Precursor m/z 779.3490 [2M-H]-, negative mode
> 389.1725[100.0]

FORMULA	C19H21F3N6
INSTRUMENT	Bruker timsTOF Pro 2
COLLISION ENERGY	40 eV
CCS	273.4
